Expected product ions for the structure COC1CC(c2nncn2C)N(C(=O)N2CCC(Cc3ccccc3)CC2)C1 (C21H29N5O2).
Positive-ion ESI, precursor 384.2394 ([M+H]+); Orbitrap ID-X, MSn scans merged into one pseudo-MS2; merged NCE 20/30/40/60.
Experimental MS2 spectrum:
strong (>30%): 65.0385 [C5H5+] 91.0542 [C7H7+] 110.0713 [C5H8N3+]
medium (5-30%): 42.0339 [C2H4N+] 43.0291 [CH3N2+] 63.0229 [C5H3+] 69.0447 [C3H5N2+] 115.0543 [C9H7+] 117.0699 [C9H9+] 202.1227 [C13H16NO+] 209.1035 [C9H13N4O2+]
weak (<5%): 51.0229 [C4H3+]
